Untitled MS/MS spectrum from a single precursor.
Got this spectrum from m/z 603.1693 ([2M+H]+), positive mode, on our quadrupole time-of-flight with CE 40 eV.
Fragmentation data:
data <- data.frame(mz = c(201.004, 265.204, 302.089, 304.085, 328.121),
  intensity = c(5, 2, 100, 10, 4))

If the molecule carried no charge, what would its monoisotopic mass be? 301.0806
Which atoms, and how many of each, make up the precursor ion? C26H39N2O6S4+
Formula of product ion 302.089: C13H20NO3S2+
What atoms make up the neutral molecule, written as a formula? C13H19NO3S2
Key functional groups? amide, sulfone, thioether, benzene ring
Elucidated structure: CC(C)CNC(=O)CSc1ccc(S(C)(=O)=O)cc1
